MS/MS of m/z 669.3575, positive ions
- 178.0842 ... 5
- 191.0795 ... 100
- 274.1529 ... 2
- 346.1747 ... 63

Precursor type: [2M+Na]+. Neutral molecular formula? C16H25N3O4. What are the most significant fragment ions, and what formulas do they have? 346.1747 C16H25N3NaO4+, 178.0842 C8H13NNaO2+. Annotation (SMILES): CC(C)c1cc(C(=O)N(CCC(=O)O)C2CCOCC2)nn1C. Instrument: Bruker timsTOF Pro 2. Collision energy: 60 eV. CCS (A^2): 259.5.
